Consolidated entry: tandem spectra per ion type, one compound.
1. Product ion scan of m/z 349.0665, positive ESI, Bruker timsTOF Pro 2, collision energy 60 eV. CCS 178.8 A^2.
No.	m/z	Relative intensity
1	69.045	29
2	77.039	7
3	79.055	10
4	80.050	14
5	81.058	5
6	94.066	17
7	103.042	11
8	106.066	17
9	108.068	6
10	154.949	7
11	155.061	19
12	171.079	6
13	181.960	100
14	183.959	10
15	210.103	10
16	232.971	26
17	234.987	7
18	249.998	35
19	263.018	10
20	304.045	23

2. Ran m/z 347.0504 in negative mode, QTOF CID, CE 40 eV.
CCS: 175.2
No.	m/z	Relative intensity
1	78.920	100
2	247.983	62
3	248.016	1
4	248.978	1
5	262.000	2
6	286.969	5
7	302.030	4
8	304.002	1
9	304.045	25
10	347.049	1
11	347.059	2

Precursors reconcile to 348.0592 from 349.0665 as [M+H]+, 348.0577 from 347.0504 as [M-H]-.
1. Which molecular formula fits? C15H17BrN4O
2. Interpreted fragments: from the [M+H]+ precursor, 304.045 C14H15BrN3+; 249.998 C10H9BrN3+; 232.971 C10H6BrN2+; 155.061 C10H7N2+; 69.045 C3H5N2+
3. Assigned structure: CC(C)C(Nc1ccnc(-c2ccc(Br)cc2)n1)C(N)=O
